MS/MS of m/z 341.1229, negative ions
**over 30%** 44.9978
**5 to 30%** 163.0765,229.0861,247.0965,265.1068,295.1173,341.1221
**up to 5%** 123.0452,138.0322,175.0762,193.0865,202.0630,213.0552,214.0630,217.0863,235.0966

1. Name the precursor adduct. [M+HCOO]-
2. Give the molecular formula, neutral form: C15H20O6
3. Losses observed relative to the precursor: CH2O2 (formic acid from the adduct) to 295.1173
4. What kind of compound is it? Prenol lipids / Sesquiterpenoids
5. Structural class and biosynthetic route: Terpenoids / Sesquiterpenoids
6. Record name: Deoxynivalenol
7. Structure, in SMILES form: CC1=CC2OC3C(O)CC(C)(C34CO4)C2(CO)C(O)C1=O
8. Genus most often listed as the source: Gibberella
9. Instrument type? Orbitrap ID-X, MSn scans merged into one pseudo-MS2
10. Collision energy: merged NCE 15/20/40/60
